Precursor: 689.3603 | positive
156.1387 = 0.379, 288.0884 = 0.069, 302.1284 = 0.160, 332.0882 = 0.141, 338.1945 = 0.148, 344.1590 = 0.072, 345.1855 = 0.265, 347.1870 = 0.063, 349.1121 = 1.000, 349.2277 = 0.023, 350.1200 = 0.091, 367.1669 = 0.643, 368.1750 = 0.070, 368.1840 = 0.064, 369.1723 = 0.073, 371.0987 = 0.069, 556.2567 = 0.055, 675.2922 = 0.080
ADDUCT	[2M+H]+
FORMULA	C16H28N2O4S
PRECURSOR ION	C32H57N4O8S2+
FRAGMENTS	156.1387 C9H18NO+
SMILES	O=C(NCC1CCS(=O)(=O)CC1)N1CCOCC(C2CCC2)C1
INSTRUMENT	Bruker timsTOF Pro 2
COLLISION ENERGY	20/40/60 eV combined
CCS	248.1
